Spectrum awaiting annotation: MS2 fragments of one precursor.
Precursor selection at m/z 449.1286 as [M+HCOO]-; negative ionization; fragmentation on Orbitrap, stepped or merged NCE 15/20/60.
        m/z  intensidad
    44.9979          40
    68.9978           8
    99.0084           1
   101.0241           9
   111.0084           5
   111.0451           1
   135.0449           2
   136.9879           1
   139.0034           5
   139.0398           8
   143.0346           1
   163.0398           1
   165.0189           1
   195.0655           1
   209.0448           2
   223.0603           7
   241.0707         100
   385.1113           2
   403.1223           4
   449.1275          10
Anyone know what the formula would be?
C17H24O11
What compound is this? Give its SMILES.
C(=O)(OC)C1=COC(OC2OC(CO)C(O)C(O)C2O)C2C(C)CC(=O)C12O
Proper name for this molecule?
Hastatoside
Family-level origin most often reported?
Verbenaceae
